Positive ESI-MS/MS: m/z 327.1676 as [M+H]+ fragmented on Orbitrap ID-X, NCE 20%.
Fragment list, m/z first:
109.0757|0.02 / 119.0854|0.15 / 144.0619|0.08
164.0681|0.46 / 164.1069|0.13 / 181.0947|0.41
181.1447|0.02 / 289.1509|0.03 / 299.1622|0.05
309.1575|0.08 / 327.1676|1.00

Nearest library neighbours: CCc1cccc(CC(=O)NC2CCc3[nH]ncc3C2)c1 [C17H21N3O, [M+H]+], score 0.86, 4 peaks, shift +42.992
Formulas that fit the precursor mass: C16H32Cl2S (+0.4 ppm), C17H21F3N2O (-0.8 ppm), C13H28FN2O2PS (+3.1 ppm), C10H18F4N8 (+3.9 ppm), C14H22F4N2O2 (-4.3 ppm); 19 CHNOPSFCl formulas within 5 ppm
Q: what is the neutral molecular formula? C17H21F3N2O
What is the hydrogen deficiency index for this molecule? 7
Annotated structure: CCc1cccc(CC(=O)NCC23CNCC2(C(F)(F)F)C3)c1
